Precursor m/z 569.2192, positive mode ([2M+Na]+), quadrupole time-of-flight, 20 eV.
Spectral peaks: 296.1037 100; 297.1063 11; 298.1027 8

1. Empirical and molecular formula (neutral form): C11H19N3O3S
2. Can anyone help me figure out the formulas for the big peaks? 296.1037 C11H19N3NaO3S+
3. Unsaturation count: 4
